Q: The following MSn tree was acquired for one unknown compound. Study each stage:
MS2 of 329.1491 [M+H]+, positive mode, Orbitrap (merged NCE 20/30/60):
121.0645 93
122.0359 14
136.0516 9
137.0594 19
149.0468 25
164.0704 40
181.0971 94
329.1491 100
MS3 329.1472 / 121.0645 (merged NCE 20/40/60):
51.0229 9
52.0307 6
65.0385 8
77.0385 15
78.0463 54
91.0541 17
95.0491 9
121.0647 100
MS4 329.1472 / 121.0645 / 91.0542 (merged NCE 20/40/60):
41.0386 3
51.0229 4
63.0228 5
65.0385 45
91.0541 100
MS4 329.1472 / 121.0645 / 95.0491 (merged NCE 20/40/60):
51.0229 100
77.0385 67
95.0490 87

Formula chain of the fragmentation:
C18H21N2O4+, minus C10H12N2O3 gives C8H9O+, minus CH2O gives C7H7+
C18H21N2O4+, minus C10H12N2O3 gives C8H9O+, minus C2H2 gives C6H7O+
{"formula": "C18H20N2O4", "smiles": "COc1ccc(CC(=O)NN=Cc2cccc(OC)c2OC)cc1", "name": "N'-(2,3-dimethoxybenzylidene)-2-(4-methoxyphenyl)acetohydrazide"}
